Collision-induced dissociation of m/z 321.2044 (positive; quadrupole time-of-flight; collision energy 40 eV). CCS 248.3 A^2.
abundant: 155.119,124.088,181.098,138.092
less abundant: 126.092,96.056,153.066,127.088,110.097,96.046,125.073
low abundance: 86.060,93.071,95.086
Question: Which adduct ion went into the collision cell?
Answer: [M+H]+
Question: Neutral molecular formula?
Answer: C15H24N6O2
Question: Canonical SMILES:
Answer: CCn1nc(C)c(CNC(=O)N2CCC(N3CCCC3=O)C2)n1
